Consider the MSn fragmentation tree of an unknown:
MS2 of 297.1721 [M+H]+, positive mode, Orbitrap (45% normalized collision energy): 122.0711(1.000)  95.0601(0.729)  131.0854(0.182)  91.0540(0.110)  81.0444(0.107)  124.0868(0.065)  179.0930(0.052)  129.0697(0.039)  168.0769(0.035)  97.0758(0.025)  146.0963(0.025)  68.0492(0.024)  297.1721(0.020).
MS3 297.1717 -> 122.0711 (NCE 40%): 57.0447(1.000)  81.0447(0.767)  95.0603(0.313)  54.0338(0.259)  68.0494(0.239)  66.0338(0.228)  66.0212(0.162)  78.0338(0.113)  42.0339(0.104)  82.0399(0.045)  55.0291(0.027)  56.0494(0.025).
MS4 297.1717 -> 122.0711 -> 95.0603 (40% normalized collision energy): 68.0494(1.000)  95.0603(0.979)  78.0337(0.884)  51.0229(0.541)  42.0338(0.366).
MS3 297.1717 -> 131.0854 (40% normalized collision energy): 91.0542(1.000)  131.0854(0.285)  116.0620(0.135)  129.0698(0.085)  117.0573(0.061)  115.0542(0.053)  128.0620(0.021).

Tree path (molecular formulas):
C17H21N4O+ -(C11H13NO)-> C6H8N3+ -(CHN)-> C5H7N2+
C17H21N4O+ -(C7H10N4O)-> C10H11+
{"formula": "C17H20N4O", "smiles": "c1ccccc1C1CCN(C(=O)c2cc(C)nc(NC)n2)C1"}
